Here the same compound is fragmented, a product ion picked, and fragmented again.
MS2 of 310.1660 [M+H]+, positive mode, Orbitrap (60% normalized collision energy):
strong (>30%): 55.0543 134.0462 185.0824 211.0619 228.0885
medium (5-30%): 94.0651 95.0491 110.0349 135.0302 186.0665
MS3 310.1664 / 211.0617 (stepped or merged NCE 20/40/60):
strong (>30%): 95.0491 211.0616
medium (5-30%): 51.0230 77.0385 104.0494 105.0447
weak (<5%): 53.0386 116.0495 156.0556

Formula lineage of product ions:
C17H20N5O+, minus C6H13N gives C11H7N4O+
Formula	C17H19N5O
Smiles	c1ccc(Oc2nc(NC3CCCCC3)c3[nH]cnc3n2)cc1
